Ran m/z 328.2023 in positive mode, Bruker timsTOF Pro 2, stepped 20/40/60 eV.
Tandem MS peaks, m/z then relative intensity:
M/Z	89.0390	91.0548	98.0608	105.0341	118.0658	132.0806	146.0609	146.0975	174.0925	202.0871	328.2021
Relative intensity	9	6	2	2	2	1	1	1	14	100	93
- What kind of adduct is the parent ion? [M+H]+
- State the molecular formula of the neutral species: C19H25N3O2
- Canonical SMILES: O=C1CCCN1Cc1ccc(C(=O)N2CCCC3CNCC32)cc1
